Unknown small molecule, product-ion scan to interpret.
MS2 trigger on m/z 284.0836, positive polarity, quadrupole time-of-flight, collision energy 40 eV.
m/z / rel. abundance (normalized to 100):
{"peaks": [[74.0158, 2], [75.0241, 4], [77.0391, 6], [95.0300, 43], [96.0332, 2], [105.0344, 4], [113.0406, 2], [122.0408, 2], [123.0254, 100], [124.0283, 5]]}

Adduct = [M+H]+
Formula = C15H10FN3O2
Smiles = O=C(Nc1nonc1-c1ccccc1)c1ccc(F)cc1
